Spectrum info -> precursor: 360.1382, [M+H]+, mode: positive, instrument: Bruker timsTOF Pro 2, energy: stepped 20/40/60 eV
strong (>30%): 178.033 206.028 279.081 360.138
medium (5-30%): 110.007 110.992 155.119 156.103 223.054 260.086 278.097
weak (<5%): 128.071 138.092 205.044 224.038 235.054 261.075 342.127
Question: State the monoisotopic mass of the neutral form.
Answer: 359.1304
Question: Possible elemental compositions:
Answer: C26H17NO (-0.3 ppm), C18H21N3O3S (+1.6 ppm), C15H22FN3O4S (-1.6 ppm), C13H25ClF2N3O2P (-8.8 ppm); 80 CHNOPSFCl formulas within 10 ppm
Question: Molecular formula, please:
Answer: C18H21N3O3S
Question: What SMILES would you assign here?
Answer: Cc1oc(-c2ccsc2)nc1CC(=O)N1CC(NC(=O)C2CCC2)C1
